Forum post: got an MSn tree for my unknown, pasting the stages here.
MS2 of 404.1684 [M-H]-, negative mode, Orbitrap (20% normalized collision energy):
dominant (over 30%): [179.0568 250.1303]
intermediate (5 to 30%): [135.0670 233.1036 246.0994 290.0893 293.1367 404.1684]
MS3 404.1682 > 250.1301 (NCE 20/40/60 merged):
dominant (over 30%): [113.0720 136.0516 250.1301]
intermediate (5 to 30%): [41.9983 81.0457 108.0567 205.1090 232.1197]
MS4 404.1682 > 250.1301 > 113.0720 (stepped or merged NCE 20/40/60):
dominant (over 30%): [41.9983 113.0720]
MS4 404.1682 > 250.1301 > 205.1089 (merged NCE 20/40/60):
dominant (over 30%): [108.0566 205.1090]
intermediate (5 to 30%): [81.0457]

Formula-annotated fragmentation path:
C17H22N7O5- -(C6H6N2O3)-> C11H16N5O2- -(C6H7N3O)-> C5H9N2O-
C17H22N7O5- -(C6H6N2O3)-> C11H16N5O2- -(CH3NO)-> C10H13N4O-
- Predicted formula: C17H23N7O5
- What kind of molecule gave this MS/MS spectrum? Amino acids, peptides, and analogues
- Candidate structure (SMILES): CN1C(=O)CC(C(=O)NC(Cc2cnc[nH]2)C(=O)N2CCCC2C(N)=O)NC1=O
- Structure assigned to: Taltirelin
